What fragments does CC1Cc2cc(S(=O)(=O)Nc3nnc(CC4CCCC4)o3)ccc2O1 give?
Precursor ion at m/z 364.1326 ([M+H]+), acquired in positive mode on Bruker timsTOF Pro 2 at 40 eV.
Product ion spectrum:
1) 77.0393(4%)
2) 79.0546(7%)
3) 103.0548(6%)
4) 105.0701(11%)
5) 133.0654(100%)
6) 149.0603(53%)
7) 161.0721(9%)
8) 197.0280(30%)
CCS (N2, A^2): 192.4
